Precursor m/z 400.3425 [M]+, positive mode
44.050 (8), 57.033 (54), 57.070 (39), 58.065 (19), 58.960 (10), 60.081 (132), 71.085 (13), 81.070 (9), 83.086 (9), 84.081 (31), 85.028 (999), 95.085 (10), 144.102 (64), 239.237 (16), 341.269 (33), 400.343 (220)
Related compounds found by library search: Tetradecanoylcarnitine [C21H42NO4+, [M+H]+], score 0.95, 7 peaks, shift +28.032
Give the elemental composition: C23H46NO4+
What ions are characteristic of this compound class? 85.028 = acylcarnitine marker; 60.081 = protonated trimethylamine; 57.070 = butyl cation
Compound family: Fatty Acyls / Fatty acid esters
NP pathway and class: Fatty acids; Fatty esters; Fatty acyl carnitines
Functional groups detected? carboxylic acid; ester; quaternary ammonium; long alkyl chain
Structure, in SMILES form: CCCCCCCCCCCCCCCC(=O)OC(CC(=O)O)C[N+](C)(C)C
Identified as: L-Palmitoylcarnitine
Most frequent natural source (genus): Homo
MS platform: Orbitrap ID-X, MSn scans merged into one pseudo-MS2
Which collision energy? stepped or merged NCE 20/30/40/60
